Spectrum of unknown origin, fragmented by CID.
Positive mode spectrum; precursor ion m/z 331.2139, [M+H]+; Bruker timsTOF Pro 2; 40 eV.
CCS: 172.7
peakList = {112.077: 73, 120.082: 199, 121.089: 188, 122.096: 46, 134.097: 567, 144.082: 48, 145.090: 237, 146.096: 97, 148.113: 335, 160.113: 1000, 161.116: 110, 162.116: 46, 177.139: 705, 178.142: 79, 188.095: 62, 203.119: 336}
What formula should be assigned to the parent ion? C18H27N4O2+
What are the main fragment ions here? 177.139 C11H17N2+, 160.113 C11H14N+, 134.097 C9H12N+
From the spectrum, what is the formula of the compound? C18H26N4O2
Resolved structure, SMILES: CC1CN(C)c2ccccc2CN1C(=O)NCCNC(=O)C1CC1
